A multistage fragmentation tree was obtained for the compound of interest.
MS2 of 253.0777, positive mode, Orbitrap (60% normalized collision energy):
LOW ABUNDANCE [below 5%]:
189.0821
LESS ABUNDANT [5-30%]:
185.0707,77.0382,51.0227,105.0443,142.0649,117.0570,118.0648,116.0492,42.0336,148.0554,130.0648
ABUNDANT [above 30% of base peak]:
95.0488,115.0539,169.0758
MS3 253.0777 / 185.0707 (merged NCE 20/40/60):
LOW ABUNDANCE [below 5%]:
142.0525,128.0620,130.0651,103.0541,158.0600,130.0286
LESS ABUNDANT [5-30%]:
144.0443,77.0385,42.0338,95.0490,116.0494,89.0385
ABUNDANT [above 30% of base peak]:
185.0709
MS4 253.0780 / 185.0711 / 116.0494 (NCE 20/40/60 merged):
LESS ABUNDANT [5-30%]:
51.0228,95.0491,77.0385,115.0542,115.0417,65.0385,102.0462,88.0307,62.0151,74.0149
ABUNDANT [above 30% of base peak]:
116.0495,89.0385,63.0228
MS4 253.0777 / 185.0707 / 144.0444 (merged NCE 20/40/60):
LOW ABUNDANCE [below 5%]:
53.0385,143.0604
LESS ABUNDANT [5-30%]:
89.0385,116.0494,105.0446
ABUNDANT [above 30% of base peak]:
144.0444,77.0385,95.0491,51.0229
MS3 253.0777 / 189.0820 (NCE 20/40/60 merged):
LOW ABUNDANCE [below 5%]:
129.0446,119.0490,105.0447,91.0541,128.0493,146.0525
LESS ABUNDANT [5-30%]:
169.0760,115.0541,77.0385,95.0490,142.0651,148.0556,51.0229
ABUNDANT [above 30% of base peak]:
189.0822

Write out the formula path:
C12H11F2N2O2+, minus CH2F2O gives C11H9N2O+, minus C2H3N gives C9H6NO+
C12H11F2N2O2+, minus CHFO2 gives C11H10FN2+
{"adduct": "[M+H]+", "formula": "C12H10F2N2O2", "smiles": "Cc1nn(-c2ccccc2)c(C(F)F)c1C(=O)O"}
